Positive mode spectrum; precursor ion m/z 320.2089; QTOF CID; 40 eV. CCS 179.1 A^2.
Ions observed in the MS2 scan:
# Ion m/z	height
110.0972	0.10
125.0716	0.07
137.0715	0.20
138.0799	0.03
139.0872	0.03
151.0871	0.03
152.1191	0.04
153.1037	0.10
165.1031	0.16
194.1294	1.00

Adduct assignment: [M+H]+
Calculated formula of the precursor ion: C16H26N5O2+
Give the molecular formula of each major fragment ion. 194.1294 C10H16N3O+, 165.1031 C9H13N2O+, 153.1037 C8H13N2O+, 152.1191 C8H14N3+, 151.0871 C8H11N2O+, 137.0715 C7H9N2O+, 125.0716 C6H9N2O+, 110.0972 C7H12N+
Fragment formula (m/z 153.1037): C8H13N2O+
Write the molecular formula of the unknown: C16H25N5O2
How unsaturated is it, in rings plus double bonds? 7
What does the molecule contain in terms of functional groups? tertiary amine; piperidine
Candidate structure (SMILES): Cc1nnc(C2CCCN(Cc3nc(CC(C)C)no3)C2C)o1
